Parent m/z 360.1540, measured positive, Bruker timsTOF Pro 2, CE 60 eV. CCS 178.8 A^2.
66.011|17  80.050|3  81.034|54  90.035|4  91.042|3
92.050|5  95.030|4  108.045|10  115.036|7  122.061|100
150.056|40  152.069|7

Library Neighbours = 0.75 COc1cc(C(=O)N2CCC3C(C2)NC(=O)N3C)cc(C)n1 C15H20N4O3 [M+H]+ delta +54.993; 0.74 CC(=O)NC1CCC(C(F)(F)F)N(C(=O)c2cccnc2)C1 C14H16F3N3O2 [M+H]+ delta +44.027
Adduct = [M+H]+
Formula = C16H20F3N3O3
Precursor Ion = C16H21F3N3O3+
Smiles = COc1cc(C(=O)N2CC(NC(C)=O)CCC2C(F)(F)F)cc(C)n1
